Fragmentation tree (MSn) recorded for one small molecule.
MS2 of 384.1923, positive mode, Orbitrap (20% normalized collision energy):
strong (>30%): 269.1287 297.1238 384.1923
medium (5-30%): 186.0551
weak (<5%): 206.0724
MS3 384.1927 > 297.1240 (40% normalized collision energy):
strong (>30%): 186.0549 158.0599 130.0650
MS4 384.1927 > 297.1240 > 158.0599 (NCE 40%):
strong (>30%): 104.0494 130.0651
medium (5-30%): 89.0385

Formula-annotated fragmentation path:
C21H26N3O4+ -(C4H9NO)-> C17H17N2O3+ -(C7H9NO2)-> C10H8NO+
1. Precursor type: [M+H]+
2. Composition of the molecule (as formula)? C21H25N3O4
3. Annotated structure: Cc1nc(-c2ccccc2)oc1C(=O)N1CCCCC1C(=O)N1CCOCC1
